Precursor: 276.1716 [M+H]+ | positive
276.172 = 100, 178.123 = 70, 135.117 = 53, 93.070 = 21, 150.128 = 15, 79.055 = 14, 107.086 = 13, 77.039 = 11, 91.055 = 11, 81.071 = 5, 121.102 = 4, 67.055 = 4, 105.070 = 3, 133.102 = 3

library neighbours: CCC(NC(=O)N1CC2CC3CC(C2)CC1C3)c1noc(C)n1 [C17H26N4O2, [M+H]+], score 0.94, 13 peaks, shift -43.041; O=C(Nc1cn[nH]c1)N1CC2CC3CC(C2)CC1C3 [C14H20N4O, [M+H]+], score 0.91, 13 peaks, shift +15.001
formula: C15H21N3O2
precursor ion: C15H22N3O2+
fragments: 178.123 C11H16NO+, 150.128 C10H16N+, 135.117 C10H15+, 93.070 C7H9+, 79.055 C6H7+
rdbe: 7
smiles: Cc1nocc1NC(=O)N1CC2CC3CC(C2)CC1C3
instrument: Bruker timsTOF Pro 2
collision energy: 20/40/60 eV combined
ccs: 167.5
